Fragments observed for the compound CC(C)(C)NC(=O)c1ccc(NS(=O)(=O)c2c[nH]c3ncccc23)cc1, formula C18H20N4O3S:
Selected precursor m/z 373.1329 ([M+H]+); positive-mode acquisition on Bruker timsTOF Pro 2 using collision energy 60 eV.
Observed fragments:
[78.034, 3]|[90.034, 5] (C6H4N+)|[91.042, 18] (C6H5N+)|[92.049, 19] (C6H6N+)|[107.060, 4] (C6H7N2+)|[117.045, 16] (C7H5N2+)|[118.053, 100] (C7H6N2+)|[119.037, 13]|[120.045, 66] (C7H6NO+)|[133.040, 58] (C7H5N2O+)|[135.055, 2] (C7H7N2O+)|[136.064, 6] (C7H8N2O+)|[181.007, 5] (C7H5N2O2S+)|[181.991, 3] (C7H4NO3S+)|[207.079, 3]
CCS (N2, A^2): 196.7
